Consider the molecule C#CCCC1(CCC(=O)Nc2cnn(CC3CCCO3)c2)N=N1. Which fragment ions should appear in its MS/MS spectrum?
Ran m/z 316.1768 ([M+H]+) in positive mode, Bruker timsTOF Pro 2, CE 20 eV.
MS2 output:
peaks = [
    (288.1714,999),
    (194.0932,649),
    (204.1141,555),
    (85.0657,490),
    (95.0863,248),
    (166.0983,247),
    (186.1031,134),
    (168.1137,128),
    (270.1613,99),
    (67.0555,93),
    (162.1025,75),
    (84.0566,70),
    (93.0706,69),
    (110.0358,64),
    (121.0651,63),
    (316.1777,62)
]
